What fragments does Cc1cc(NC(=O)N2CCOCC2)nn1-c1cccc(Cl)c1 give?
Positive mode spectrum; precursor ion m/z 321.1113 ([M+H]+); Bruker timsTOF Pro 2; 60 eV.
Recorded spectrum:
mz,intensity,formula
130.064,100,
164.027,84,
131.073,58,
165.024,53,
155.062,44,
234.044,39,C11H9ClN3O+
88.076,28,C4H10NO+
111.000,28,C6H4Cl+
156.069,27,C10H8N2+
128.051,26,
171.080,26,
170.072,25,C10H8N3+
167.038,21,
158.049,20,
138.012,19,
151.019,17,
